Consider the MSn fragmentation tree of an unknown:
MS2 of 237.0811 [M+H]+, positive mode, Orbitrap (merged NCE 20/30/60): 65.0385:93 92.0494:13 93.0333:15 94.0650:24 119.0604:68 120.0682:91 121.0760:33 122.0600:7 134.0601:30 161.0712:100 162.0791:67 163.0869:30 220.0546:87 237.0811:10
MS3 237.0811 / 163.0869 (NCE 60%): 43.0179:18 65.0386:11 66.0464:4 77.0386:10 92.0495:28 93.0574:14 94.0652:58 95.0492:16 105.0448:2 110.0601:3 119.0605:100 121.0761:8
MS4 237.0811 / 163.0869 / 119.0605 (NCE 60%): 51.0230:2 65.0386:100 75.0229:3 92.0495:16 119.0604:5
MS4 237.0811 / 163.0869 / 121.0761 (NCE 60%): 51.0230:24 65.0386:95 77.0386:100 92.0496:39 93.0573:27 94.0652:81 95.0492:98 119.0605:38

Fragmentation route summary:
C10H13N4OS+, minus CH2N2S gives C9H11N2O+, minus C2H4O gives C7H7N2+
C10H13N4OS+, minus CH2N2S gives C9H11N2O+, minus C2H2O gives C7H9N2+
Question: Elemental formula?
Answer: C10H12N4OS
Question: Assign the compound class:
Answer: Benzene and substituted derivatives / Anilides
Question: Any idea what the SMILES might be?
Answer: CC(=O)Nc1ccc(C=NNC(N)=S)cc1
Question: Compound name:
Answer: Thiacetazone
